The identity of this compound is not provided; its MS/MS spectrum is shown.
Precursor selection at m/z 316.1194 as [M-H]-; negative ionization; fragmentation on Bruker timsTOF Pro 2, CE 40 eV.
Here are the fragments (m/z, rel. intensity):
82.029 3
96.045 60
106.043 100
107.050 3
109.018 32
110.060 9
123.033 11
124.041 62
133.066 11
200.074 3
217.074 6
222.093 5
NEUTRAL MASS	317.1263
PRECURSOR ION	C17H18NO5-
FORMULA	C17H19NO5
RDBE	9
GROUPS	carboxylic acid; amide; methoxy; benzene ring; furan
NAME	5-{[1-(2-methoxyphenyl)propan-2-yl](methyl)carbamoyl}furan-3-carboxylic acid
SMILES	CC(Cc1ccccc1OC)N(C)C(=O)c1cc(C(=O)O)co1
